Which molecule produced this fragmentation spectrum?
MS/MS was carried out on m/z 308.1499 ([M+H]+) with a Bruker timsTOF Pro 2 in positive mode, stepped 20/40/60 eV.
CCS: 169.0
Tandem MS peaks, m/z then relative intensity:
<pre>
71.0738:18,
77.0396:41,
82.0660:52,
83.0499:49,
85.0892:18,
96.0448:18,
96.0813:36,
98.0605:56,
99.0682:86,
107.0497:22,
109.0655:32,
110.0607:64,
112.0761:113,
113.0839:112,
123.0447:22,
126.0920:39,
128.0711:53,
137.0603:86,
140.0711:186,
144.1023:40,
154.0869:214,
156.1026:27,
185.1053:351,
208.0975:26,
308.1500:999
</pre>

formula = C16H21NO5
smiles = COc1ccc(OCC(=O)N2CCOCC23CCOC3)cc1
